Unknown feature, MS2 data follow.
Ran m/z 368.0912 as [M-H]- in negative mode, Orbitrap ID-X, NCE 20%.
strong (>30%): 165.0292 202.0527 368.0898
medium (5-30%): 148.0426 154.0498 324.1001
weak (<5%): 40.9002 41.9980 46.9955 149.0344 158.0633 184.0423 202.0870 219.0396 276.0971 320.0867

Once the [M-H]- adduct is accounted for, M = 368.0912 + 1.0073 = 369.0985 Da.
Entry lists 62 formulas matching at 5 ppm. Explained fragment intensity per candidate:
C10H20ClN7O4S -0.3 ppm, 93%
C13H21F2N3O3S2 -2.1 ppm, 99%
C15H19N3O6S -2.7 ppm, 99%
C11H15F4N7OS -2.8 ppm, 94%
Fragment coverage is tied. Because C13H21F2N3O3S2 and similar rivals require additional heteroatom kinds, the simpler C15H19N3O6S is chosen (-2.7 ppm; RDBE 8).
Major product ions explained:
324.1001 C14H18N3O4S-, loss of carbon dioxide (CO2)
202.0527 C8H12NO3S-, loss of C7H6N2O3
165.0292 C7H5N2O3-, loss of C8H13NO3S
154.0498 C7H8NO3-, loss of C8H10N2O3S
148.0426 C5H10NO2S-, loss of C10H8N2O4
Formula C15H19N3O6S - structure CSCCC(NC(=O)CCNC(=O)c1ccc([N+](=O)[O-])cc1)C(=O)O.
